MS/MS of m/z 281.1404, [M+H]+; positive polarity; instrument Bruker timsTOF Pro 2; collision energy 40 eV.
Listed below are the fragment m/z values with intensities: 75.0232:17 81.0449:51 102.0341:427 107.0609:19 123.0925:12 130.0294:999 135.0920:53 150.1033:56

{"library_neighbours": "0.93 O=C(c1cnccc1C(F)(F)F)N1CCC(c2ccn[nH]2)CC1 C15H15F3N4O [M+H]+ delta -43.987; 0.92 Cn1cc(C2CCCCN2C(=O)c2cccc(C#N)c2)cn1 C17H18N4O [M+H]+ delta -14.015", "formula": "C16H16N4O", "smiles": "N#Cc1cccc(C(=O)N2CCCC(c3ccn[nH]3)C2)c1"}
